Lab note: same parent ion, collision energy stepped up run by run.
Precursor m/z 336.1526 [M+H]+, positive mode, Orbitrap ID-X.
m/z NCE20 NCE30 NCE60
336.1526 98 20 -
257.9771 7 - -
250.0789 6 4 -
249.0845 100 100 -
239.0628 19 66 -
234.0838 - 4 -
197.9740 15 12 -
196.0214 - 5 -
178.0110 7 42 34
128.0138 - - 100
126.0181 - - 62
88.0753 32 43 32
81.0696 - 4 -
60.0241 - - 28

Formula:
C14H20F3N3O3
Which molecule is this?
3-methyl-N-[2-methyl-2-(morpholin-4-yl)propyl]-5-(trifluoromethyl)-1,2-oxazole-4-carboxamide
SMILES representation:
C(NC(=O)c1c(C)noc1C(F)(F)F)C(C)(C)N1CCOCC1
